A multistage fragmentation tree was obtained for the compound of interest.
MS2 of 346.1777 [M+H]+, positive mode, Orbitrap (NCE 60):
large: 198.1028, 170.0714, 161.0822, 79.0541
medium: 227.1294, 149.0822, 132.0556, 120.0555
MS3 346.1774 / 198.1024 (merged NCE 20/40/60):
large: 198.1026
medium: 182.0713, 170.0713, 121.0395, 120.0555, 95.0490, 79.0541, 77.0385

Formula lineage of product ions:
C19H20N7+, minus C7H8N4 gives C12H12N3+
What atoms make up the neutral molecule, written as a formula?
C19H19N7
Report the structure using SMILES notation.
Cn1c(N2CCC3CN(c4ccc(C#N)cn4)CC32)nc2cccnc21
